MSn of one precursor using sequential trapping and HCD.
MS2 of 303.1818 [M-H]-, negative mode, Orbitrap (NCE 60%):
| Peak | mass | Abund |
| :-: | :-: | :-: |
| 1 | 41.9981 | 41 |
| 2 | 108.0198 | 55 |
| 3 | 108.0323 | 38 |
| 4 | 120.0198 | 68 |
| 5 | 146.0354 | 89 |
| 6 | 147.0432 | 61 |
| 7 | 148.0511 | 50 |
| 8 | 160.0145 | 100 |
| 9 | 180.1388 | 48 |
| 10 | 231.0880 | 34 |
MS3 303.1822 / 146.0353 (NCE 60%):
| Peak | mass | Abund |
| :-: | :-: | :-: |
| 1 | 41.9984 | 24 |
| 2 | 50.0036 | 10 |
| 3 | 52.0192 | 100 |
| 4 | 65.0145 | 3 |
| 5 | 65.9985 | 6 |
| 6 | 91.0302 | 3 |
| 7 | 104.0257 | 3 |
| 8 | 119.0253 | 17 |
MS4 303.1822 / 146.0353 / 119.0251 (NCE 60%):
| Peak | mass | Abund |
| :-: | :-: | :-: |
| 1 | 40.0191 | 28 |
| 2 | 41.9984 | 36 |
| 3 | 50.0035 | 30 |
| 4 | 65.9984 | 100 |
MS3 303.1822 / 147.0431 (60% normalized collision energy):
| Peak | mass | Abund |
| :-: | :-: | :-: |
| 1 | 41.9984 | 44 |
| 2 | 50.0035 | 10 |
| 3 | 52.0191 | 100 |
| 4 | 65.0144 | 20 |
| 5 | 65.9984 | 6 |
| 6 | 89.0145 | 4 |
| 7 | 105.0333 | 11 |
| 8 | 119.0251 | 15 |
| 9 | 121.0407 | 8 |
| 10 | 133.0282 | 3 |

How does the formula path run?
C16H23N4O2-, minus C9H19NO gives C7H4N3O-, minus CHN gives C6H3N2O-
C16H23N4O2-, minus C9H18NO gives C7H5N3O-
- Give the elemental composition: C16H24N4O2
- What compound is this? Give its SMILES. C(=O)(c1c(C)nn2cc[nH]c(=O)c12)N(CC(C)C)CC(C)C
